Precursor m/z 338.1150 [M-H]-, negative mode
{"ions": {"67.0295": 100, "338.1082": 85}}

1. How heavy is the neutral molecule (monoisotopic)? 339.1219
2. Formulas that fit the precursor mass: C10H19ClFN7O3 (+0.2 ppm), C18H17N3O4 (+1.1 ppm), C12H23Cl2N5O2 (-1.8 ppm), C15H18FN3O5 (-2.3 ppm), C14H21F3NO3P (+3.4 ppm); 29 CHNOPSFCl formulas within 5 ppm
3. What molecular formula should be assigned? C18H17N3O4
4. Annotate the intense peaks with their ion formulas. 67.0295 C3H3N2-
5. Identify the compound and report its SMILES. c1(C(=O)NCC(c2ccco2)n2cccn2)ccc(C(=O)OC)cc1
6. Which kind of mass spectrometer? Orbitrap ID-X
7. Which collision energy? NCE 20%
